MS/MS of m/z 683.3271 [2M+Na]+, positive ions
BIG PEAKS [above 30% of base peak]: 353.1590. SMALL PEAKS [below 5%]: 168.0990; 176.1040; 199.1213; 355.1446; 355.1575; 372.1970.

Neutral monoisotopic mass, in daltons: 330.1692
Identify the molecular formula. C17H22N4O3
What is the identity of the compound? N-[(1-methyl-1,2,3,4-tetrahydroquinolin-4-yl)methyl]-2-(3-methyl-2,5-dioxoimidazolidin-1-yl)acetamide
Resolved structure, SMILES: CN1CC(=O)N(CC(=O)NCC2CCN(C)c3ccccc32)C1=O
Instrument: Bruker timsTOF Pro 2
Collision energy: 60 eV
CCS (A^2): 249.6
